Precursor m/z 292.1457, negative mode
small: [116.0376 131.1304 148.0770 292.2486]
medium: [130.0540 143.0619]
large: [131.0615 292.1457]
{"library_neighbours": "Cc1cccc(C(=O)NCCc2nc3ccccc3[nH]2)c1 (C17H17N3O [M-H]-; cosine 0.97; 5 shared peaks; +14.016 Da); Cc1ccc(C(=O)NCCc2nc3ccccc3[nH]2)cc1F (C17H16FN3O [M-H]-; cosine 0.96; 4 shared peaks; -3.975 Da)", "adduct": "[M-H]-", "formula": "C18H19N3O", "fragments": "143.0619 C9H7N2-; 131.0615 C8H7N2-; 130.0540 C8H6N2-", "groups": "amide, benzene ring, imidazole", "smiles": "Cc1ccc(C)c(C(=O)NCCc2nc3ccccc3[nH]2)c1", "instrument": "Bruker timsTOF Pro 2", "collision_energy": "20/40/60 eV combined", "ccs": "174.5"}
